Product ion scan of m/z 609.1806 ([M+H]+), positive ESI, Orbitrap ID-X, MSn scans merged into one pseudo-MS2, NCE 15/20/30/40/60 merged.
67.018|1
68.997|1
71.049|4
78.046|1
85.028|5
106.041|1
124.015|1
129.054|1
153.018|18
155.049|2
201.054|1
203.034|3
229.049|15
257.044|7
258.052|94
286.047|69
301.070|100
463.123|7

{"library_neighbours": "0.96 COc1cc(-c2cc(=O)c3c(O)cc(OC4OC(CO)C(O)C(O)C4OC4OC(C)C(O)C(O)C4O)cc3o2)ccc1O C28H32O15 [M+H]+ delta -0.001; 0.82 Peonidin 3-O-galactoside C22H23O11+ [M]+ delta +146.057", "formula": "C28H32O15", "neutral_losses": "C6H10O4 (an anhydro-deoxyhexose) to 463.123", "rdbe": "13", "np_class": "Shikimates and Phenylpropanoids > Flavonoids > Flavones", "name": "diosmin", "smiles": "COc1ccc(-c2cc(=O)c3c(O)cc(OC4OC(COC5OC(C)C(O)C(O)C5O)C(O)C(O)C4O)cc3o2)cc1O", "reported_from": "Citrus reticulata, Citrus deliciosa, Pratia nummularia and others"}
